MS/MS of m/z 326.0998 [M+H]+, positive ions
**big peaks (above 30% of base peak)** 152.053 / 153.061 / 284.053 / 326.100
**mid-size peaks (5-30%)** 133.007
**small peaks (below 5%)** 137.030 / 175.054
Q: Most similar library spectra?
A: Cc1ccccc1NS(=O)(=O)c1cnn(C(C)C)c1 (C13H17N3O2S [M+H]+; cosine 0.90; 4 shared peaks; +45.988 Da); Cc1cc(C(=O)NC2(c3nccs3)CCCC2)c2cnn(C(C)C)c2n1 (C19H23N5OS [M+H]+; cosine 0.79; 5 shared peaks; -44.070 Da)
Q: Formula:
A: C14H19N3O2S2
Q: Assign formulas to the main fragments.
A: 284.053 C11H14N3O2S2+; 153.061 C8H11NS+; 152.053 C8H10NS+; 133.007 C3H5N2O2S+
Q: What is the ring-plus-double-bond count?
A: 7
Q: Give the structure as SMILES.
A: CSc1ccc(N(C)S(=O)(=O)c2cnn(C(C)C)c2)cc1
Q: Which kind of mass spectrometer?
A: Bruker timsTOF Pro 2
Q: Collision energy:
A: 20 eV
Q: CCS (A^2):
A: 176.5
